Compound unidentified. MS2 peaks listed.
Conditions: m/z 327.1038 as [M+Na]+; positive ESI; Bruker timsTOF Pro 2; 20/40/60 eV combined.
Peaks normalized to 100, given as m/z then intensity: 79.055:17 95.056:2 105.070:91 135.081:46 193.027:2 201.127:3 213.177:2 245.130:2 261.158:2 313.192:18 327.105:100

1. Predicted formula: C17H20O3S
2. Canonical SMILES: c1cccc(CCS(=O)(=O)Cc2cc(C)ccc2OC)c1
3. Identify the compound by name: 1-methoxy-4-methyl-2-[(2-phenylethanesulfonyl)methyl]benzene
